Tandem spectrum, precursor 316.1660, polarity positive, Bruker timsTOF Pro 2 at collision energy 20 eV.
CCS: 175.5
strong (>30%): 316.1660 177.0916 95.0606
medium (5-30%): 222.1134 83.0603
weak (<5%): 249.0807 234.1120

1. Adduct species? [M+H]+
2. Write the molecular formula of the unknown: C17H21N3O3
3. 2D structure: Cc1n[nH]cc1CNC(=O)C(C)(C)c1ccc2c(c1)OCCO2
4. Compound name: 2-(2,3-dihydro-1,4-benzodioxin-6-yl)-2-methyl-N-[(3-methyl-1H-pyrazol-4-yl)methyl]propanamide
